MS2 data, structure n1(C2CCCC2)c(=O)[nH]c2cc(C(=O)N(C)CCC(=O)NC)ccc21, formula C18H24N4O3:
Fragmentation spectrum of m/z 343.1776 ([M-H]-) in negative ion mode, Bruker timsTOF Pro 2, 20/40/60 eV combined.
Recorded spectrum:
132.0330 12 C7H4N2O-
133.0407 22 C7H5N2O-
189.0547 6
190.0621 40 C9H8N3O2-
201.1031 14 C12H13N2O-
202.0618 3 C10H8N3O2-
216.0780 2 C11H10N3O2-
230.1300 3 C13H16N3O-
258.1258 21 C14H16N3O2-
275.1161 11 C13H15N4O3-
343.1782 100 C18H23N4O3-
